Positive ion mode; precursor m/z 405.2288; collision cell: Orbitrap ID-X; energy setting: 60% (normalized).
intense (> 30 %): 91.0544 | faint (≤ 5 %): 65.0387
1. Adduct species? [M+H]+
2. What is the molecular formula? C24H28N4O2
3. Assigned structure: CCN(CC)c1nc2cc(C(=O)NCC3CC3)ccc2c(=O)n1Cc1ccccc1
